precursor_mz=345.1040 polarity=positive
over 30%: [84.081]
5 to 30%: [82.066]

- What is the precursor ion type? [M+H]+
- If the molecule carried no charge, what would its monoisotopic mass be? 344.0961
- Formula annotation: C15H21ClN2O3S
- Write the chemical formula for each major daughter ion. 84.081 C5H10N+, 82.066 C5H8N+
- functional_groups: amide, sulfone, tertiary amine, benzene ring, pyrrolidine, aryl chloride
- Best-matching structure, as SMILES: CCS(=O)(=O)c1cc(Cl)cc(CNC(=O)C2CCCN2C)c1
- Chemical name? N-{[3-chloro-5-(ethanesulfonyl)phenyl]methyl}-1-methylpyrrolidine-2-carboxamide
- Instrument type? Bruker timsTOF Pro 2
- Energy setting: 60 eV
- Collision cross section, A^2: 181.3
